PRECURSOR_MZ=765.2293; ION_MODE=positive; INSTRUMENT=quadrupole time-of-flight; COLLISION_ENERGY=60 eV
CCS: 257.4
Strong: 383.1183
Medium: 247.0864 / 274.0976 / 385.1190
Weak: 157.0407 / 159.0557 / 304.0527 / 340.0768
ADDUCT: [2M+H]+
FORMULA: C19H18N4O3S
FRAGMENTS: 274.0976 C17H12N3O+
SMILES: CN(C)S(=O)(=O)c1ccc2c(c1)N(C(=O)c1ccnc3ccncc13)CC2
